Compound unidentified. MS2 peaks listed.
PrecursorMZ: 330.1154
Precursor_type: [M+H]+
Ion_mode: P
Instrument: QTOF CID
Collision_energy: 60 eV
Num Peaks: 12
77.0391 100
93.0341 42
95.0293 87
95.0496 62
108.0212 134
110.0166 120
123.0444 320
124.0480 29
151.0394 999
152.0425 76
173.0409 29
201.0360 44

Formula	C15H17F2NO5
Smiles	C1(C(=O)O)CCN(C(=O)c2ccc(OC(F)F)c(OC)c2)CC1
